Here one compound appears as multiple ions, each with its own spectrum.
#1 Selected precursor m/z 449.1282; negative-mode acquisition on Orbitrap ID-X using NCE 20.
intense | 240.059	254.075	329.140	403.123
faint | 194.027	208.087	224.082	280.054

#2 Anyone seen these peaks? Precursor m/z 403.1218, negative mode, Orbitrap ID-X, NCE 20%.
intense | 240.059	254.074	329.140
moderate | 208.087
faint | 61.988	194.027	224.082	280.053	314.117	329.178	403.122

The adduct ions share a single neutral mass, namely 404.1300 from 449.1282 as [M+HCOO]-, 404.1291 from 403.1218 as [M-H]-.
Empirical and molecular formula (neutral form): C22H20N4O2S
Assign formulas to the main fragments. from the [M-H]- precursor, 254.074 C14H12N3S-, 240.059 C13H10N3S-, 208.087 C13H10N3-
Compound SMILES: COc1ccc(NC(=O)CSc2cc(C)nc3c(-c4ccccc4)cnn23)cc1
